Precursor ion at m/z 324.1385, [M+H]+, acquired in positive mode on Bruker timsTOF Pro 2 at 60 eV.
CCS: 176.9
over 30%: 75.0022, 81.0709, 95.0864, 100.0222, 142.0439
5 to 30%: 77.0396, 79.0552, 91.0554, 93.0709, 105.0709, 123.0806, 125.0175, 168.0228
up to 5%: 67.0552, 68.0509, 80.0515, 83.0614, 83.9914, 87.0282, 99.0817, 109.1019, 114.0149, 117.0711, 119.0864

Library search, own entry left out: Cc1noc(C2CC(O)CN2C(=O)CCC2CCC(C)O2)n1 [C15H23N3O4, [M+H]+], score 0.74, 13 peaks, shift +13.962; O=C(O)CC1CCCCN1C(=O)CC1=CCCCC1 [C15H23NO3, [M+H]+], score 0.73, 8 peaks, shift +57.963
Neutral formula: C15H21N3O3S
Annotate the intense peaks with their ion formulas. 142.0439 C5H8N3S+, 95.0864 C7H11+, 93.0709 C7H9+, 81.0709 C6H9+, 79.0552 C6H7+
Enter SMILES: O=C(O)CC1(CC(=O)Nc2nnc(C3CC3)s2)CCCCC1
Annotated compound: 2-(1-{[(5-cyclopropyl-1,3,4-thiadiazol-2-yl)carbamoyl]methyl}cyclohexyl)acetic acid
